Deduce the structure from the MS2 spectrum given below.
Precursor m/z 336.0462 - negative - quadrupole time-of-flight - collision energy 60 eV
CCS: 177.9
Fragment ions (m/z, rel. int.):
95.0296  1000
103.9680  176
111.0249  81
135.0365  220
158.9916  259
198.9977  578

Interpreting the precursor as [M-H]- gives M = 336.0462 + 1.0073, i.e. 337.0535 Da.
Searched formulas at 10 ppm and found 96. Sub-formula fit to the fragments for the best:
C14H12FN3O4S +0.7 ppm, 100%
C13H14ClF2NO5 +1.8 ppm, 100%
C12H14F2NO6P +2.4 ppm, 100%
C17H11N3O3S +4.0 ppm, 100%
Spectrum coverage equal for C14H12FN3O4S and C17H11N3O3S. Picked C14H12FN3O4S, +0.7 ppm, RDBE 10.
Identify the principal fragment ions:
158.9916 C6H4FO2S-, loss of C8H7N3O2
95.0296 C6H4F-, loss of C8H7N3O4S
The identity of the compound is Cc1oc(C)cc1-c1nnc(NS(=O)(=O)c2ccc(F)cc2)o1, formula C14H12FN3O4S.
